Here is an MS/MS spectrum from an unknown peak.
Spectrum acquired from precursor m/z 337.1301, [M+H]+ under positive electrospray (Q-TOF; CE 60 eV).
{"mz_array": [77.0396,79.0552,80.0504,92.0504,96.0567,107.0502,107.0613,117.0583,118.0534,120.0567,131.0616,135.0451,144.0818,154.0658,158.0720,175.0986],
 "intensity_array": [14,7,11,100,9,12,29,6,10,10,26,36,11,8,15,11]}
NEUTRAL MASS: 336.1222
DIAGNOSTIC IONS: 77.0396 = phenyl
FORMULA: C18H16N4O3
RDBE: 13
GROUPS: amide; benzene ring; pyridine; pyrazole
SMILES: O=C(Nc1ccnn1Cc1ccccn1)C1COc2ccccc2O1
NAME: N-{1-[(pyridin-2-yl)methyl]-1H-pyrazol-5-yl}-2,3-dihydro-1,4-benzodioxine-2-carboxamide
